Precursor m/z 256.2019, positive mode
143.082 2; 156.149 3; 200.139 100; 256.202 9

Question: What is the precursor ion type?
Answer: [M+H]+
Question: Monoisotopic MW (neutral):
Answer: 255.1947
Question: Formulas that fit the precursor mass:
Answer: C13H25N3O2 (-0.2 ppm)
Question: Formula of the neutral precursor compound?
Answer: C13H25N3O2
Question: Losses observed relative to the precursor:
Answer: C4H8 (butene) to 200.139; C5H8O2 (a Boc group, as isobutene + CO2) to 156.149
Question: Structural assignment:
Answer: O=C(OC(C)(C)C)N1CCN(CC2CNC2)CC1
Question: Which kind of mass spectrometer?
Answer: Orbitrap ID-X
Question: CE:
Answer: 20% (normalized)
